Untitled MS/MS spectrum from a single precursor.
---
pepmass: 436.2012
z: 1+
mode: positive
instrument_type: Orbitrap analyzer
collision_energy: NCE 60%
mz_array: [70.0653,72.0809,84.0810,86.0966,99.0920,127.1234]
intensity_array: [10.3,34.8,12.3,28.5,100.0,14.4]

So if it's [M+H]+, the molecule itself is 436.2012 - 1.0073 = 435.1939 Da.
Elemental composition C20H29N5O4S (-0.2 ppm, RDBE 9), picked from 73 formulas within 5 ppm.
Reading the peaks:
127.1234 C7H15N2+, loss of C13H15N3O4S
99.0920 C5H11N2+, loss of C15H19N3O4S
86.0966 C5H12N+, loss of C15H18N4O4S
84.0810 C5H10N+, loss of C15H20N4O4S
72.0809 C4H10N+, loss of C16H20N4O4S
70.0653 C4H8N+, loss of C16H22N4O4S; pyrrolinium (proline/pyrrolidine immonium)
Fragment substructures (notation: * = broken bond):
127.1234 *N1CCN(CCC)CC1
99.0920 *CN1CCN(*)CC1
72.0809 *N1CCCC1
70.0653 *N1CCCC1
The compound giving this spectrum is 1-({2-METHYL-5-[4-(PYRROLIDINE-1-CARBONYL)-1H-PYRAZOL-5-YL]FURAN-3-YL}SULFONYL)-4-PROPYLPIPERAZINE, C20H29N5O4S, SMILES CCCN1CCN(S(=O)(=O)c2cc(-c3[nH]ncc3C(=O)N3CCCC3)oc2C)CC1.
Positional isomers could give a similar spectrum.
